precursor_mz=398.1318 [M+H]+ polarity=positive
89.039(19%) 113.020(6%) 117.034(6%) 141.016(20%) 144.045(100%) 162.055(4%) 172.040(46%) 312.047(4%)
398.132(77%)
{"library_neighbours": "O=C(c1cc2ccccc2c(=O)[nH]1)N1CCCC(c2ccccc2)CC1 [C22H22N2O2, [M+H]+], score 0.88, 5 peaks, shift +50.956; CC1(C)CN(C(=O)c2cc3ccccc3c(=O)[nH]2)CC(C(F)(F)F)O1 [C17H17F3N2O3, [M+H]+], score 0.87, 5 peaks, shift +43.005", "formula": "C21H17F2N3O3", "fragments": "144.045 C9H6NO+; 141.016 C7H3F2O+; 113.020 C6H3F2+", "smiles": "O=C(c1ccc(F)c(F)c1)N1CCN(C(=O)c2cc3ccccc3c(=O)[nH]2)CC1", "name": "3-[4-(3,4-difluorobenzoyl)piperazine-1-carbonyl]-1,2-dihydroisoquinolin-1-one", "instrument": "Bruker timsTOF Pro 2", "collision_energy": "20/40/60 eV combined", "ccs": "188.0"}
